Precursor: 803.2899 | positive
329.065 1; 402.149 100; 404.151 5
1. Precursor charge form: [2M+H]+
2. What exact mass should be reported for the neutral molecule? 401.1409
3. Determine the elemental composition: C20H23N3O4S
4. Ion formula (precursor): C40H47N6O8S2+
5. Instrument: Bruker timsTOF Pro 2
6. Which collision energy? 20 eV
7. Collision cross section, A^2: 274.7
